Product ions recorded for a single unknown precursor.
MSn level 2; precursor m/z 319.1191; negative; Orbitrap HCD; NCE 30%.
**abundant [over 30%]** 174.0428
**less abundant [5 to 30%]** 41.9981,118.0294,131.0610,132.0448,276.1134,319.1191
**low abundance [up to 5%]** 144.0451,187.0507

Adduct [M-H]- -> M = 319.1191 + 1.0073 = 320.1264 Da
Note: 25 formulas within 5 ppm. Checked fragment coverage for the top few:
C18H16N4O2 -3.0 ppm, 100%
C9H18FN8O2P -3.3 ppm, 100%
C10H18ClFN8O -3.9 ppm, 99%
Candidate C18H16N4O2 preferred (-3.0 ppm, RDBE 13); candidates such as C9H18FN8O2P achieve the same coverage only with more heteroatom kinds.
Product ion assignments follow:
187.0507 C10H7N2O2-, loss of C8H8N2
174.0428 C9H6N2O2-, loss of C9H9N2
132.0448 C8H6NO-, loss of C10H9N3O
131.0610 C8H7N2-, loss of C10H8N2O2
118.0294 C7H4NO-, loss of C11H11N3O
41.9981 CNO-, loss of C17H15N3O; cyanate
These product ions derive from Cn1c(CNC(=O)Cc2noc3ccccc23)nc2ccccc21, molecular formula C18H16N4O2.
